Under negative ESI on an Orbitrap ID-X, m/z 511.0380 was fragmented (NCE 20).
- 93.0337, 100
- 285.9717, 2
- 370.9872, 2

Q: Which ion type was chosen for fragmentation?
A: [M+HCOO]-
Q: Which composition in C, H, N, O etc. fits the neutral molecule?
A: C19H19IN2O4
Q: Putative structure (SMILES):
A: Cc1cc(I)ccc1NC(=O)C1CC(O)CN1C(=O)Oc1ccccc1
